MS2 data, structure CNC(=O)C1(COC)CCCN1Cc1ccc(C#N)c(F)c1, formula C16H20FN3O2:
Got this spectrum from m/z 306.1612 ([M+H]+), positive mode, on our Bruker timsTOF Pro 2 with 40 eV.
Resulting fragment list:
- +++ (> 30 %): 134.041 247.125
- ++ (5–30 %): 163.067 215.099
- + (≤ 5 %): 83.073 107.030 186.072 203.099 217.114 219.094 243.094
